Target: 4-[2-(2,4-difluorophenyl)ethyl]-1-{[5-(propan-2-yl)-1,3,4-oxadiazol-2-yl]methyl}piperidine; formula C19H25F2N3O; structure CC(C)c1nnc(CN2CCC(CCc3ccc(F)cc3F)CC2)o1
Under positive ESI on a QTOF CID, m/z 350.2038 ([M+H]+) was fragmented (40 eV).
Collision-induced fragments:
|m/z|intensidad [%]|asignación|
|---:|---:|---:|
|238.141|100|C14H18F2N+|
|127.036|14|C7H5F2+|
|70.065|6|C4H8N+|
Ion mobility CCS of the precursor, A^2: 194.2
